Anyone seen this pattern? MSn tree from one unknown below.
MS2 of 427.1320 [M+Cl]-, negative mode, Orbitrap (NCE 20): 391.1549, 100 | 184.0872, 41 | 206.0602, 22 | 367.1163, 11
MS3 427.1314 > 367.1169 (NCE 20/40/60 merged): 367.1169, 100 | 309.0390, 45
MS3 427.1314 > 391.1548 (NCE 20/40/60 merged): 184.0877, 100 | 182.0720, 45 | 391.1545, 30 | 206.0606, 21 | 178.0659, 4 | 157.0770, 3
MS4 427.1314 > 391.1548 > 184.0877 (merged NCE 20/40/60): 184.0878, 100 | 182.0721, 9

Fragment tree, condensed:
C25H20ClN4O- -(ClH)-> C25H19N4O- -(C14H9NO)-> C11H10N3-
What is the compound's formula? C25H20N4O
Inferred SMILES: Cc1ncc(NC(=O)NC2c3ccccc3-c3ccccc32)c(-c2ccccc2)n1
Structure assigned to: TrkA-IN-1
